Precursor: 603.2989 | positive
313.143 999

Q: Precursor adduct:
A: [2M+Na]+
Q: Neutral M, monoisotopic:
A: 290.1543
Q: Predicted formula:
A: C15H19FN4O
Q: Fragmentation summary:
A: 313.143 C15H19FN4NaO+
Q: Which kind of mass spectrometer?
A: Bruker timsTOF Pro 2
Q: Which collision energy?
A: 20/40/60 eV combined
Q: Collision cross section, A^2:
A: 248.5
